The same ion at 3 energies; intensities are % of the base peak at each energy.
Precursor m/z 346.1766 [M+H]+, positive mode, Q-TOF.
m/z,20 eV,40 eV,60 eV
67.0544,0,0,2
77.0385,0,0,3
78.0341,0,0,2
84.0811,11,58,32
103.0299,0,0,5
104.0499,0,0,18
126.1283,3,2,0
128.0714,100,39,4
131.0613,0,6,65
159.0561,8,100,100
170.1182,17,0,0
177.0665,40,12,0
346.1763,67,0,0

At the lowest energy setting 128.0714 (C6H10NO2+) is the base peak; at the highest, 159.0561 (C9H7N2O+) is.
Q: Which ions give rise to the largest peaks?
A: 177.0665 C9H9N2O2+, 170.1182 C9H16NO2+, 159.0561 C9H7N2O+, 131.0613 C8H7N2+, 128.0714 C6H10NO2+, 84.0811 C5H10N+
Q: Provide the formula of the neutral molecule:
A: C18H23N3O4
Q: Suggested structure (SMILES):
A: Cc1cccc2nc(C(=O)OC3CCN(C(=O)OC(C)C)CC3)cn12
Q: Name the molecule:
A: propan-2-yl 4-{5-methylimidazo[1,2-a]pyridine-2-carbonyloxy}piperidine-1-carboxylate
